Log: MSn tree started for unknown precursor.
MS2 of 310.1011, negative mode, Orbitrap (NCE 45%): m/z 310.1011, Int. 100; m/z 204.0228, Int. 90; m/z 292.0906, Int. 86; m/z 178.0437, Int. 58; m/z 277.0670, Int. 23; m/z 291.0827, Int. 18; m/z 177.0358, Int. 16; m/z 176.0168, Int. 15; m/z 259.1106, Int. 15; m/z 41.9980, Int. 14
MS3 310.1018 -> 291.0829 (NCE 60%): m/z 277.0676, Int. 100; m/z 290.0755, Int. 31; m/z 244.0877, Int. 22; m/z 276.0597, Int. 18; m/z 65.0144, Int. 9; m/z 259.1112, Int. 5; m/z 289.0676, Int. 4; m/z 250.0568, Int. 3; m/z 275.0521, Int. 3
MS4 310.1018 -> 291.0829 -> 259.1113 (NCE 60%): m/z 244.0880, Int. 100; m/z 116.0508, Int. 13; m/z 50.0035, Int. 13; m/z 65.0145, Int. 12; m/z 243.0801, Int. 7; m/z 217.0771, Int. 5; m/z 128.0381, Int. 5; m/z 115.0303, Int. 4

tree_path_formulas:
C17H16N3OS- -(H3O)-> C17H13N3S- -(S)-> C17H13N3-
{"adduct": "[M-H]-", "formula": "C17H17N3OS", "smiles": "CCc1ccc(C(=O)Nc2cc(-c3ccn[nH]3)sc2C)cc1", "name": "4-ETHYL-N-[2-METHYL-5-(1H-PYRAZOL-5-YL)THIOPHEN-3-YL]BENZAMIDE"}
